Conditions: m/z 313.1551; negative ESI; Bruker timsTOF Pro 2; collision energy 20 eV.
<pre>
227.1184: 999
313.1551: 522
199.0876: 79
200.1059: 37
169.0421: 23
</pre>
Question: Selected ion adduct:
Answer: [M-H]-
Question: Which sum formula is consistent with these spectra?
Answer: C18H22N2O3
Question: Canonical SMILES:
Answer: CCn1cc(C(=O)N(CC(C)C(=O)O)C2CC2)c2ccccc21
